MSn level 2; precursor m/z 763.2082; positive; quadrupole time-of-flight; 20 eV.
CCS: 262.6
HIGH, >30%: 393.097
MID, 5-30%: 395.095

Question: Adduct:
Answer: [2M+Na]+
Question: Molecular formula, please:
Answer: C20H19ClN2O3
Question: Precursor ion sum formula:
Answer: C40H38Cl2N4NaO6+
